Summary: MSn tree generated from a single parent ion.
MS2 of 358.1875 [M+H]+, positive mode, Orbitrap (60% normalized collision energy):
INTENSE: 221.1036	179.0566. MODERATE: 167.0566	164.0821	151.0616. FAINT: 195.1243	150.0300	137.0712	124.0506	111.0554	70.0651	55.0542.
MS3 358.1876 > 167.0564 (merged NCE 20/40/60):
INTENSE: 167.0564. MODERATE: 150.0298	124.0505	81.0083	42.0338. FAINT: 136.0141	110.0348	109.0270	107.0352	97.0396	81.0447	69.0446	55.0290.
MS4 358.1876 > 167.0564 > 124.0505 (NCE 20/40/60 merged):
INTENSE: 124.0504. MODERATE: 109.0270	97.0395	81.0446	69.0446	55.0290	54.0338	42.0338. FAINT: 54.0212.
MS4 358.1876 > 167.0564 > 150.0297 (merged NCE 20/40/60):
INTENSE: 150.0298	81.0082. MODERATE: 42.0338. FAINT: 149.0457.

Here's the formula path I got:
C18H24N5O3+ -(C12H17NO)-> C6H7N4O2+ -(CHNO)-> C5H6N3O+
C18H24N5O3+ -(C12H17NO)-> C6H7N4O2+ -(H3N)-> C6H4N3O2+
Which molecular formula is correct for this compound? C18H23N5O3. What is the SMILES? c1c(OC)ccc(NC(=O)Nc2cnc(OC)nc2N2CCCC2)c1C.
